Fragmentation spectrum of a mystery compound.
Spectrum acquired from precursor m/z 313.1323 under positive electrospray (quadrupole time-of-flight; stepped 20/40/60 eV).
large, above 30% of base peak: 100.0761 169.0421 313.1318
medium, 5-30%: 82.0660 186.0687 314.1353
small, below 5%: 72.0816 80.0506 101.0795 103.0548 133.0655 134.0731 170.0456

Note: [M+H]+ assumed; M = 313.1323 - 1.0073 = 312.1250 Da.
10 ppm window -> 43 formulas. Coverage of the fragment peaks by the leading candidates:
C13H20N4O3S -1.9 ppm, 95%
C15H21ClN2O3 +3.1 ppm, 95%
C14H21N2O4P +3.6 ppm, 95%
C13H17FN4O4 +5.3 ppm, 95%
C16H16N4O3 +8.9 ppm, 95%
C15H21ClN2O3 and C16H16N4O3 explain the fragments about equally well. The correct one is C15H21ClN2O3 (+3.1 ppm, RDBE 6).
Peak-by-peak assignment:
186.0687 C9H13ClNO+, loss of C6H9NO2
169.0421 C9H10ClO+, loss of C6H12N2O2
100.0761 C5H10NO+, loss of C10H12ClNO2
82.0660 C5H8N+, loss of C10H14ClNO3
72.0816 C4H10N+, loss of C11H12ClNO3
It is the C15H21ClN2O3 compound drawn as COc1ccc(CCNC(=O)C2NCCOC2C)c(Cl)c1.
